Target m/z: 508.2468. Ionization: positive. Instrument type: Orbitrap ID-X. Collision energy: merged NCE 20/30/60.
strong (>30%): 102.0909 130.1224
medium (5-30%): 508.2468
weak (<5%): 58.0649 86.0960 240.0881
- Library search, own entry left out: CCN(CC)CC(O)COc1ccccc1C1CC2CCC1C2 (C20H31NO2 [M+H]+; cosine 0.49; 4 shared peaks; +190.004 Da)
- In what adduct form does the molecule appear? [M+H]+
- Exact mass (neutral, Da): 507.2394
- Formula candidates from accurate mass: C26H30FN7O3 (+0.2 ppm), C17H41N5O8S2 (-0.3 ppm), C17H38FN5O9S (+4.1 ppm); 113 CHNOPSFCl formulas within 5 ppm
- Suggest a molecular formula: C26H30FN7O3
- Rings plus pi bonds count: 15
- Class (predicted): Benzodiazines
- What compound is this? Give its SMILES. CCN(CCO)CCCOc1ccc2c(Nc3cc(CC(=O)Nc4cccc(F)c4)[nH]n3)ncnc2c1
- Identified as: barasertib-HQPA
